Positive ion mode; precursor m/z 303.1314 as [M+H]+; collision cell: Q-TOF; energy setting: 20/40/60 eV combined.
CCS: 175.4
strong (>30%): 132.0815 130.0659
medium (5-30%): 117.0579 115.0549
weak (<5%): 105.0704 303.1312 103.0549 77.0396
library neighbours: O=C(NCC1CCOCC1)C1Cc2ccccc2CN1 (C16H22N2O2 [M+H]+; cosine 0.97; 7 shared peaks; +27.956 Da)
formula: C17H16F2N2O
rdbe: 10
groups: amide, secondary amine, benzene ring
smiles: O=C(Nc1cccc(C(F)F)c1)C1Cc2ccccc2CN1
